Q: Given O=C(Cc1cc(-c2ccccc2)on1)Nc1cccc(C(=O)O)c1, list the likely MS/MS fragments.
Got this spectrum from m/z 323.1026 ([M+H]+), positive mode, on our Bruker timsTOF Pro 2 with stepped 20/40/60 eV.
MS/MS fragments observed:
120.0447,100 = C7H6NO+
105.0339,74 = C7H5O+
305.0925,67 = C18H13N2O3+
77.0391,53 = C6H5+
186.0552,48 = C11H8NO2+
130.0655,47 = C9H8N+
158.0603,45 = C10H8NO+
103.0547,43
CCS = 181.5
